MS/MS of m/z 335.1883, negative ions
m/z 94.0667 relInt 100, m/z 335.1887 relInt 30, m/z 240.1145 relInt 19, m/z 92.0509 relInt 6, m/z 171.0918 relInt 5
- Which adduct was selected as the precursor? [M-H]-
- Monoisotopic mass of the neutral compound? 336.1950
- Proposed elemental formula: C20H24N4O
- Structure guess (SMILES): Cc1cc(C)n(-c2ccc(C(C)NC(=O)C3(C#N)CCCC3)cc2)n1
- Assigned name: 1-cyano-N-{1-[4-(3,5-dimethyl-1H-pyrazol-1-yl)phenyl]ethyl}cyclopentane-1-carboxamide
- MS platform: Bruker timsTOF Pro 2
- CE: 20 eV
- CCS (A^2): 195.1
